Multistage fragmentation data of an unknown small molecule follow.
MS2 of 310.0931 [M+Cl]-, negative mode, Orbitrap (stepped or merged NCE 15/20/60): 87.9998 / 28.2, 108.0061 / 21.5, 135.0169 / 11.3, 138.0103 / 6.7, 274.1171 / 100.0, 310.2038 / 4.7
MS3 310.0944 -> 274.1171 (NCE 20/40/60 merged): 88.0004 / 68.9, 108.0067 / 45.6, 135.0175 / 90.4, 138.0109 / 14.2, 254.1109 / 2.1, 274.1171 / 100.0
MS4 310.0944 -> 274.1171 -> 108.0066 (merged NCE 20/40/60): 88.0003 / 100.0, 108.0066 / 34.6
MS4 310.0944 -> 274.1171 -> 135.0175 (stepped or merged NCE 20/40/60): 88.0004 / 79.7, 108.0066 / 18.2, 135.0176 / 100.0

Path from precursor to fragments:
C12H16ClF3N3O- -(ClH)-> C12H15F3N3O- -(C8H13NO)-> C4H2F3N2-
Question: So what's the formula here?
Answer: C12H16F3N3O
Question: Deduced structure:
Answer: N(C(=O)c1[nH]ncc1C(F)(F)F)C1CC(C(C)C)C1
